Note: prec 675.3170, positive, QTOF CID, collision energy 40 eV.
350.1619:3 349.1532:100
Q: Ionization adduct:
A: [2M+Na]+
Q: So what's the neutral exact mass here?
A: 326.1630
Q: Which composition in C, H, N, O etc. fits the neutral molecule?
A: C19H22N2O3
Q: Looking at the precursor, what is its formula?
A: C38H44N4NaO6+
Q: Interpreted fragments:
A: 349.1532 C19H22N2NaO3+
